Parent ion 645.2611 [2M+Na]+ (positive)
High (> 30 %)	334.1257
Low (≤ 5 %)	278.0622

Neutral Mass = 311.1355
Formula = C16H22FNO2S
Smiles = CC(C)(C)S(=O)CCNC(=O)C1(c2ccc(F)cc2)CC1
Instrument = Bruker timsTOF Pro 2
Collision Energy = 20 eV
Ccs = 259.6
